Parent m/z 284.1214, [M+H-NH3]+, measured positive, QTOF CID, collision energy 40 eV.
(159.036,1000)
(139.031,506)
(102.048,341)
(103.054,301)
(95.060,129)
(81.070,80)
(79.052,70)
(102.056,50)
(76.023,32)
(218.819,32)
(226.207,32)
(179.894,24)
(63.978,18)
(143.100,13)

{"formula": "C13H18F2N4O2", "fragments": "159.036 C6H5F2N2O+; 139.031 C6H4FN2O+; 95.060 C5H7N2+; 81.070 C6H9+", "groups": "amide, pyrazole", "smiles": "Cn1nc(C(=O)NCC2(C(N)=O)CCCC2)cc1C(F)F", "name": "N-[(1-carbamoylcyclopentyl)methyl]-5-(difluoromethyl)-1-methyl-1H-pyrazole-3-carboxamide"}
